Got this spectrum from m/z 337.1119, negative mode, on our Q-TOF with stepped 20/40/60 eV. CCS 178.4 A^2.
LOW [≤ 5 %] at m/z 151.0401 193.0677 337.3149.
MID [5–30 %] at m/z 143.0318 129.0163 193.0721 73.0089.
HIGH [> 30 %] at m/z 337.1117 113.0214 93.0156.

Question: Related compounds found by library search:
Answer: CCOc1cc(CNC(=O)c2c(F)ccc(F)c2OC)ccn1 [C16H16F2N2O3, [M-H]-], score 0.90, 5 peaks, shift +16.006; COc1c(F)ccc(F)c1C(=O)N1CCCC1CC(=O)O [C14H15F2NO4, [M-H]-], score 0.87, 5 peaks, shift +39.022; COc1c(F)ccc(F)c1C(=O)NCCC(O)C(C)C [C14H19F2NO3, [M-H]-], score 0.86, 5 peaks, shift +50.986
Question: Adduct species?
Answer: [M-H]-
Question: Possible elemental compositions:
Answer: C15H16F2N4O3 (+0.4 ppm), C16H20FN2O3P (-1.1 ppm), C9H21ClF2N4O5 (+6.9 ppm), C7H21ClF2N8OS (-7.1 ppm); 72 CHNOPSFCl formulas within 10 ppm
Question: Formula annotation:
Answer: C15H16F2N4O3
Question: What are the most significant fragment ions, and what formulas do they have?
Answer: 193.0721 C8H9N4O2-; 143.0318 C7H5F2O-; 129.0163 C6H3F2O-; 113.0214 C6H3F2-
Question: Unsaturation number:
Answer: 9
Question: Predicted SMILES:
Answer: COc1c(F)ccc(F)c1C(=O)NCC1CCOC1c1ncn[nH]1
Question: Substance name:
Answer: 3,6-difluoro-2-methoxy-N-{[(2S,3S)-2-(1H-1,2,4-triazol-5-yl)oxolan-3-yl]methyl}benzamide
